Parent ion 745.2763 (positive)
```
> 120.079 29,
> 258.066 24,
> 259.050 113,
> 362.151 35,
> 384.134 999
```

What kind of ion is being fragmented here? [2M+Na]+. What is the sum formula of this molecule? C18H20FN3O4. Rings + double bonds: 10. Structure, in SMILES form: OC(=O)C1(NC(=O)CCc2nc(-c3ccc(F)cc3)no2)CCCCC1. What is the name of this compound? 1-{3-[3-(4-fluorophenyl)-1,2,4-oxadiazol-5-yl]propanamido}cyclohexane-1-carboxylic acid. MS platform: Bruker timsTOF Pro 2. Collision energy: stepped 20/40/60 eV. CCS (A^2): 255.5.
